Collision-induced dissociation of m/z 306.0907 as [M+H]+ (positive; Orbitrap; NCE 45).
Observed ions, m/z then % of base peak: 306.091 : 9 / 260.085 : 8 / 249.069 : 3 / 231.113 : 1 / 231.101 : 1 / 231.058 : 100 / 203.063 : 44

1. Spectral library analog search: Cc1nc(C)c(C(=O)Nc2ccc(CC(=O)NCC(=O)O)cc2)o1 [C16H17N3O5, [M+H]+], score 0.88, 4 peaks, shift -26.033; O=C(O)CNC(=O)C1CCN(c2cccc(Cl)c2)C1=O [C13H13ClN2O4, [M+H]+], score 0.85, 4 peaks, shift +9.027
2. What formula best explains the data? C14H15N3O3S
3. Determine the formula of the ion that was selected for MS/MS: C14H16N3O3S+
4. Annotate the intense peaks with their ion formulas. 260.085 C13H14N3OS+; 231.058 C12H11N2OS+; 203.063 C11H11N2S+
5. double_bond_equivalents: 9
6. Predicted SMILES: Nc1c(C(=O)NCC(=O)O)sc2nc3c(cc12)CCCC3
